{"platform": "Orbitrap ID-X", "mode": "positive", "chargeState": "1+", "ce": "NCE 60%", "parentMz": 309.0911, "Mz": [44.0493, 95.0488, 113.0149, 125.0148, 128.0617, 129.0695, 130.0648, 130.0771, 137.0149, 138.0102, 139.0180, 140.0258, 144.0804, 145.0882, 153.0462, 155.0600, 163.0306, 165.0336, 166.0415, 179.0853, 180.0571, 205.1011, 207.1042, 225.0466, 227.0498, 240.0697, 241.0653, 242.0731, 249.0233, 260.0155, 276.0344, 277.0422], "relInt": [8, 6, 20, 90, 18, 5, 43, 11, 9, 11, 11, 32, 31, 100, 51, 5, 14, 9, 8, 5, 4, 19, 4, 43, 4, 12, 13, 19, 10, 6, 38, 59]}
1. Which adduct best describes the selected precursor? [M+H]+
2. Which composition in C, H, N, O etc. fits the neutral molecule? C16H18Cl2N2
3. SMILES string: CC(N)(c1ccc(Cl)cc1)C(C)(N)c1ccc(Cl)cc1
